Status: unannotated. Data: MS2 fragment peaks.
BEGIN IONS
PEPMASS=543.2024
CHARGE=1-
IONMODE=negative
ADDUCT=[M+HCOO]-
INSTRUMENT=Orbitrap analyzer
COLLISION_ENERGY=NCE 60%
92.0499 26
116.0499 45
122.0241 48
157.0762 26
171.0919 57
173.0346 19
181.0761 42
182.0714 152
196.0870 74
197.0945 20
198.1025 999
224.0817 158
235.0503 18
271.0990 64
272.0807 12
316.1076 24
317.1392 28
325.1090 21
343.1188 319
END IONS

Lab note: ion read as [M+HCOO]-, so M = 543.2024 - 44.9982 = 498.2042 Da.
5 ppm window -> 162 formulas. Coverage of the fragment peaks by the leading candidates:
C27H26F4N4O -0.2 ppm, 100%
C25H23FN10O +0.3 ppm, 100%
C27H27ClN8 -1.1 ppm, 100%
C23H34N2O8S +1.2 ppm, 98%
C32H26N4O2 -2.8 ppm, 100%
The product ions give C32H26N4O2 and C27H27ClN8 the same support; formula: C32H26N4O2 (-2.8 ppm, RDBE 22).
Main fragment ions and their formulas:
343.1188 C20H15N4O2-, loss of C13H12O2
224.0817 C13H10N3O-, loss of C20H17NO3
198.1025 C12H12N3-, loss of C21H15NO4
196.0870 C12H10N3-, loss of C21H17NO4
182.0714 C11H8N3-, loss of C22H19NO4
171.0919 C11H11N2-, loss of C22H16N2O4
116.0499 C8H6N-, loss of C25H21N3O4
Candidate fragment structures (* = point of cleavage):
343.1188 *C(=O)Nc1ccc(C(=O)N2CCc3[nH]c(C)nc3-c3ccccc32)cc1
224.0817 *C(=O)N1CCc2[nH]c(C)nc2-c2ccccc21
198.1025 *N1CCc2[nH]c(C)nc2-c2ccccc21
196.0870 *N1CCc2[nH]c(C)nc2-c2ccccc21
The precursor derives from Conivaptan (C32H26N4O2), SMILES Cc1nc2c([nH]1)CCN(C(=O)c1ccc(NC(=O)c3ccccc3-c3ccccc3)cc1)c1ccccc1-2.
